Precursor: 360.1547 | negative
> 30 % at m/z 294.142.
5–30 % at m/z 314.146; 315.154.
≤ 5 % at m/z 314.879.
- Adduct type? [M+HCOO]-
- Which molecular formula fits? C15H20F3N3O
- Structure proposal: Cc1cc(F)ccc1N1CCCC(NC(=O)NCC(F)F)C1
- Instrument: Bruker timsTOF Pro 2
- Collision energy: 20/40 eV combined
- CCS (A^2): 196.9
